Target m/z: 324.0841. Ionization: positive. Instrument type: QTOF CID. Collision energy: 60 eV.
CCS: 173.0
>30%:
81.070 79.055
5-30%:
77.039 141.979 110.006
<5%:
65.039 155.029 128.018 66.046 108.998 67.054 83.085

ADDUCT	[M+H]+
FORMULA	C14H17N3O2S2
SMILES	N(C(=O)C1(CCOC)CCC1)c1nc(-c2ccsc2)ns1
NAME	1-(2-methoxyethyl)-N-[3-(thiophen-3-yl)-1,2,4-thiadiazol-5-yl]cyclobutane-1-carboxamide
